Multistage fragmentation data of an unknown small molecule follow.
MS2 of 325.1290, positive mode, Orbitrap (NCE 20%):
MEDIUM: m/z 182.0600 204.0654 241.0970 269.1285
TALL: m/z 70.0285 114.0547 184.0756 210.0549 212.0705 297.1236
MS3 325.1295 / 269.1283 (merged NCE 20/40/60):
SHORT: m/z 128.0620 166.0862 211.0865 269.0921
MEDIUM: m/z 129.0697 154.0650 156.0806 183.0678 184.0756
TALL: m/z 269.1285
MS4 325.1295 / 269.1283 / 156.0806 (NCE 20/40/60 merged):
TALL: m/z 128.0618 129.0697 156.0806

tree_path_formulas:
C17H17N4O3+, minus CN2O gives C16H17N2O2+
ADDUCT: [M+H]+
FORMULA: C17H16N4O3
SMILES: O=C(c1nnn(-c2ccccc2)c1-c1ccco1)N1CCOCC1
